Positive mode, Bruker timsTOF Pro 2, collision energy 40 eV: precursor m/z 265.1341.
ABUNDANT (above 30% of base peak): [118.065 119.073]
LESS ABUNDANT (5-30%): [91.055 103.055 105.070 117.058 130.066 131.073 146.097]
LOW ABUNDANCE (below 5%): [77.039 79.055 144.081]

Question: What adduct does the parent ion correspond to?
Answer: [M+H]+
Question: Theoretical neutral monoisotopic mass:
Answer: 264.1263
Question: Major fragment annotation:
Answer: 146.097 C10H12N+, 131.073 C9H9N+, 130.066 C9H8N+, 119.073 C8H9N+, 118.065 C8H8N+
Question: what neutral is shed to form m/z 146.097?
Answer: C7H5NO
Question: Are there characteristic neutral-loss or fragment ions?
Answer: 91.055 = benzyl/tropylium, 77.039 = phenyl
Question: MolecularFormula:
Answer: C17H16N2O
Question: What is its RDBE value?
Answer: 11
Question: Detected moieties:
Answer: aniline nitrogen; nitrile; benzene ring
Question: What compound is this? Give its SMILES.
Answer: N#Cc1ccc(OCCN2CCc3ccccc32)cc1
